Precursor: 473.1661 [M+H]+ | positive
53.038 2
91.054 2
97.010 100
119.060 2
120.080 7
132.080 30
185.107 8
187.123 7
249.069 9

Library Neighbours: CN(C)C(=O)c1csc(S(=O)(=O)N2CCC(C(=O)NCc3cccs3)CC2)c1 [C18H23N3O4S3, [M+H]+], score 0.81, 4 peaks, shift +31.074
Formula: C23H28N4O3S2
Groups: amide; sulfonamide; benzene ring; piperidine; thiophene; pyrazole
Smiles: Cc1ccc(-n2nc(C)c(S(=O)(=O)N3CCC(C(=O)NCc4cccs4)CC3)c2C)cc1
Instrument: Orbitrap ID-X
Collision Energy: 60% (normalized)
